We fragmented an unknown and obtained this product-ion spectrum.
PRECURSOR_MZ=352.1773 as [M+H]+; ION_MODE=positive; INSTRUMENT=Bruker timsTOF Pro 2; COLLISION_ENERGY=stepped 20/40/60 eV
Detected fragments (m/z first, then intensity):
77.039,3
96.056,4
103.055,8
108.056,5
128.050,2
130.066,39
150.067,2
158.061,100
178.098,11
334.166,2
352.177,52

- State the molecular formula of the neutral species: C19H21N5O2
- SMILES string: Cn1ccc2ccc(C(=O)NC3CCOCC3Nc3ccncn3)cc21
